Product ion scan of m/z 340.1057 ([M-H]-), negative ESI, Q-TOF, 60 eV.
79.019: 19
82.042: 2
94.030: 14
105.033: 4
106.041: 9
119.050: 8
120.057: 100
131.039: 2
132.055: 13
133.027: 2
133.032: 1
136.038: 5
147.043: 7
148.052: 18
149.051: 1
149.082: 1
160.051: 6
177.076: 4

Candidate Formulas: C15H23Cl2F2NO (+1.5 ppm), C16H15N5O4 (+1.7 ppm), C10H20ClN5O6 (+8.1 ppm); 60 CHNOPSFCl formulas within 10 ppm
Formula: C16H15N5O4
Smiles: Cc1cc([N+](=O)[O-])ccc1C(=O)NCCc1nnc(-c2ccco2)[nH]1
